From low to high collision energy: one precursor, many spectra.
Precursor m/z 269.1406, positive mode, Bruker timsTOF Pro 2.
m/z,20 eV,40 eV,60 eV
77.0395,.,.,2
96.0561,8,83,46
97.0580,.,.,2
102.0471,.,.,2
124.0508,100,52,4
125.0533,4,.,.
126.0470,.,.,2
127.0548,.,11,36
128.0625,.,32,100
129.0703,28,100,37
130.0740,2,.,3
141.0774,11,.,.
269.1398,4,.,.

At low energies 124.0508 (C5H6N3O+) dominates the spectrum; 128.0625 (C10H8+) does so at high energies.
Q: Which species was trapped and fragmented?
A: [M+H]+
Q: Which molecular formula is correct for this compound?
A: C15H16N4O
Q: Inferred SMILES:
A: O=C(CCc1nnc[nH]1)N1C2CCC1c1ccccc12
